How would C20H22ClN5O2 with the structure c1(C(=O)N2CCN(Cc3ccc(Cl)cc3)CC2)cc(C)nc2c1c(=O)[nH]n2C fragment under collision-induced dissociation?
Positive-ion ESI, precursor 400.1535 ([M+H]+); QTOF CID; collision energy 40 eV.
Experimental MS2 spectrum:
<m_z>84.0691 125.0159 162.0671 190.0628 233.1040 245.1038 274.1309 400.1560</m_z>
<rel_int>43 999 29 75 56 28 149 25</rel_int>
<label>"C4H8N2+" "C7H6Cl+" "" "" "C11H13N4O2+" "C12H13N4O2+" "" "C20H23ClN5O2+"</label>
